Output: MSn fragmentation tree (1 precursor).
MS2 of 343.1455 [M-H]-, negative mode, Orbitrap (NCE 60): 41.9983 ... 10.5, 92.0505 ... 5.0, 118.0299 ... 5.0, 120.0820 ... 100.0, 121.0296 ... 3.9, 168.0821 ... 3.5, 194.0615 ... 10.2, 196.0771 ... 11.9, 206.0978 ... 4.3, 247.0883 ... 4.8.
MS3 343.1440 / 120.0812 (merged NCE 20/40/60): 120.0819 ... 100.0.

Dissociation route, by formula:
C22H19N2O2-, minus C14H9NO2 gives C8H10N-
1. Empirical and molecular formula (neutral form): C22H20N2O2
2. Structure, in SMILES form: Cc1cccc(C)c1NC(=O)c1ccccc1NC(=O)c1ccccc1
3. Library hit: 2-benzamido-N-(2,6-dimethylphenyl)benzamide
